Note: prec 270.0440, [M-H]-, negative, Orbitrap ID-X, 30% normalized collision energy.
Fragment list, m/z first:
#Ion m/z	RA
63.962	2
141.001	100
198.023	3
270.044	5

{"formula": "C11H13NO5S", "fragments": "141.001 C6H5O2S-", "smiles": "O=C(O)C1CC(O)CN1S(=O)(=O)c1ccccc1"}
